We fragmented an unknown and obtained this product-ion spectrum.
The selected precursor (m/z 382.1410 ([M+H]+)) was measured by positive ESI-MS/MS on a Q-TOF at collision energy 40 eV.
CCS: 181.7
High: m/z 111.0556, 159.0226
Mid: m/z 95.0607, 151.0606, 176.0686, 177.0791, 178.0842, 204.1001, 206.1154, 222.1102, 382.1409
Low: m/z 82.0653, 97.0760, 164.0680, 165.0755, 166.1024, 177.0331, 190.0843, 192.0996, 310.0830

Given [M+H]+, one obtains M = 382.1410 - 1.0073 = 381.1337 Da.
Taking C15H22F3N3O3S from the 112 candidates at 10 ppm (+0.9 ppm error, RDBE 5).
Peak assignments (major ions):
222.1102 C10H15F3NO+, loss of C5H8N2O2S
206.1154 C10H15F3N+, loss of C5H8N2O3S
204.1001 C10H13F3N+, loss of C5H10N2O3S
190.0843 C9H11F3N+, loss of C6H12N2O3S
178.0842 C8H11F3N+, loss of C7H12N2O3S
176.0686 C8H9F3N+, loss of C7H14N2O3S
159.0226 C5H7N2O2S+, loss of C10H16F3NO
97.0760 C5H9N2+, loss of C10H14F3NO3S
95.0607 C5H7N2+, loss of C10H16F3NO3S
Structural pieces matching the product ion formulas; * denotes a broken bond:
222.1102 *N1CCC(C(F)(F)F)C2(CCOCC2)C1
159.0226 *S(=O)(=O)c1c(C)cnn1C
97.0760 *c1c(C)cnn1C
95.0607 *c1c(C)cnn1C
Identified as Cc1cnn(C)c1S(=O)(=O)N1CCC(C(F)(F)F)C2(CCOCC2)C1 (molecular formula C15H22F3N3O3S).
